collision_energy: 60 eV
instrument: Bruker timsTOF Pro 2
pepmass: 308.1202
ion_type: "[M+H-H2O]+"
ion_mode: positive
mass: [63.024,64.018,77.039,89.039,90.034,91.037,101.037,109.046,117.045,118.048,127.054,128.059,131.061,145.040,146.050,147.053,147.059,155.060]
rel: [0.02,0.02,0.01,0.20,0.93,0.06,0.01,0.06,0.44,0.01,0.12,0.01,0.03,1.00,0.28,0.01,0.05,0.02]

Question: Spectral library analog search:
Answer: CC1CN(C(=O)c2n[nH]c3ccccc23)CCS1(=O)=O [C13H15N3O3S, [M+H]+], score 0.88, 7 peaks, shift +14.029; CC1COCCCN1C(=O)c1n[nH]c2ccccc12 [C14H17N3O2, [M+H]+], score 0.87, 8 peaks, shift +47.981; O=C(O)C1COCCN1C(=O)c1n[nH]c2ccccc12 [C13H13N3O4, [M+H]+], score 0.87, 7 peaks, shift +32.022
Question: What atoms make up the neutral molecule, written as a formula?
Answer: C18H16FN3O2
Question: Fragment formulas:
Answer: 145.040 C8H5N2O+; 127.054 C10H7+; 117.045 C7H5N2+; 109.046 C7H6F+; 89.039 C7H5+
Question: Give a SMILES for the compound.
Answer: O=C(c1n[nH]c2ccccc12)N1CC(O)CC1c1ccc(F)cc1
